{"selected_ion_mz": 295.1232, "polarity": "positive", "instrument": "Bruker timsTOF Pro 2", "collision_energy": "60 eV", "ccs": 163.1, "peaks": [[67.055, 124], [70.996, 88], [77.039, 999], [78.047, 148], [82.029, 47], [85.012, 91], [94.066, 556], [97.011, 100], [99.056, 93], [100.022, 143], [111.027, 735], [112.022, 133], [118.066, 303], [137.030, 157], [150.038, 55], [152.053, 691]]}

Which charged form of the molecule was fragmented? [M+H]+
Monoisotopic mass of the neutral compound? 294.1150
Molecular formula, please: C13H18N4O2S
Calculate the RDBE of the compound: 7
Enter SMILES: Cc1nc(C2CCCN2C(=O)C2(NC(N)=O)CC2)cs1
